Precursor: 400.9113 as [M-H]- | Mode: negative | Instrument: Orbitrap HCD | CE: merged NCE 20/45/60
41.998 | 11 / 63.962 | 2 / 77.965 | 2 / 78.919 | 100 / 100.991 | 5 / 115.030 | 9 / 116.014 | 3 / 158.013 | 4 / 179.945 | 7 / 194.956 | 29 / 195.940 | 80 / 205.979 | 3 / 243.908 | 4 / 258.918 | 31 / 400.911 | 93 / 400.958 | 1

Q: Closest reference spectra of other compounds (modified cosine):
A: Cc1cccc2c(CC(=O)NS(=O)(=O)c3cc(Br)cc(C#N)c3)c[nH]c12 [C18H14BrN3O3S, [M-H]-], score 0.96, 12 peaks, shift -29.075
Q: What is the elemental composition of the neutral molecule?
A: C12H8BrClN4O3S
Q: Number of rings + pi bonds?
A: 10
Q: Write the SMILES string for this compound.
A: N#Cc1cc(Br)cc(S(=O)(=O)NC(=O)Cn2cc(Cl)cn2)c1
